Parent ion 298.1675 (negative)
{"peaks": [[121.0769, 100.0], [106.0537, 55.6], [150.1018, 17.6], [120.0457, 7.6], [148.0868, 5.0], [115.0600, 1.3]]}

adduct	[M-H]-
candidate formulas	C16H21N5O (+0.6 ppm), C12H26FNO6 (+1.2 ppm), C13H22FN5O2 (-3.3 ppm), C9H26N5O4P (+8.5 ppm), C11H27FN3O3P (-8.8 ppm); 17 CHNOPSFCl formulas within 10 ppm
formula	C16H21N5O
fragments	150.1018 C8H12N3-, 121.0769 C7H9N2-, 106.0537 C6H6N2-
smiles	O=C(C1CCc2cn[nH]c2C1)N1CCC(c2c[nH]cn2)CC1
instrument	Bruker timsTOF Pro 2
collision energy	60 eV
ccs	169.5
